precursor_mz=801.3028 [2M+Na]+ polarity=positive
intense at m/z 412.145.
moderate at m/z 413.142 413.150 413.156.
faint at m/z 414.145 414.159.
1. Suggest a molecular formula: C20H21F2N3O3
2. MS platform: Bruker timsTOF Pro 2
3. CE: 20 eV
4. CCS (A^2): 271.9
